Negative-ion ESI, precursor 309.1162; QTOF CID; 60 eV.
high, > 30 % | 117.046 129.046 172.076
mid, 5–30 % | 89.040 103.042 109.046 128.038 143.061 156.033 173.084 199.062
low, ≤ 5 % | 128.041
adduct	[M-H]-
formula	C17H15FN4O
smiles	Cc1n[nH]c(-c2ccc(NC(=O)Cc3cccc(F)c3)cc2)n1
